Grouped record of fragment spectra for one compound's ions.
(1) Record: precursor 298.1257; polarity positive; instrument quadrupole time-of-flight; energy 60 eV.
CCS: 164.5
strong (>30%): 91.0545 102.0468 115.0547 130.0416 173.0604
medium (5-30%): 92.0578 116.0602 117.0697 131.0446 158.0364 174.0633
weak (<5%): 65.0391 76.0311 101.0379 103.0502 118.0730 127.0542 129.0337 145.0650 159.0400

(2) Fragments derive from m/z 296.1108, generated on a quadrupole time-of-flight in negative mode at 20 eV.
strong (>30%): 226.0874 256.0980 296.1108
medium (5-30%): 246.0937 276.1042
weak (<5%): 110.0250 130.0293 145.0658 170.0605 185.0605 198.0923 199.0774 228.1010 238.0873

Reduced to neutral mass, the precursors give 297.1184 from 298.1257 as [M+H]+, 297.1181 from 296.1108 as [M-H]-.
What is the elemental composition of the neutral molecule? C15H17F2NO3. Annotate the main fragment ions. from the [M-H]- precursor, 276.1042 C15H15FNO3-, 256.0980 C15H14NO3-, 246.0937 C14H13FNO2-, 226.0874 C14H12NO2-, 170.0605 C11H8NO-. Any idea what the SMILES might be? CCc1ccc2occ(C(=O)NC(CCO)C(F)F)c2c1. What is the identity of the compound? N-(1,1-difluoro-4-hydroxybutan-2-yl)-5-ethyl-1-benzofuran-3-carboxamide.
